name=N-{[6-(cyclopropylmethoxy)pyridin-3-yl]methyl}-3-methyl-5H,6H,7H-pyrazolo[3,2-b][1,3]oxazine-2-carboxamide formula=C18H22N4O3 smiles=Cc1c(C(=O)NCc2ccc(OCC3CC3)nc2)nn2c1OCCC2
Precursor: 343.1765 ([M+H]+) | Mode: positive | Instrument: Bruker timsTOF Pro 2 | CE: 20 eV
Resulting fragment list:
**over 30%** 182.093 / 289.130
**5 to 30%** 108.045 / 162.092 / 165.067 / 236.140 / 343.177
**up to 5%** 194.094
CCS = 193.7
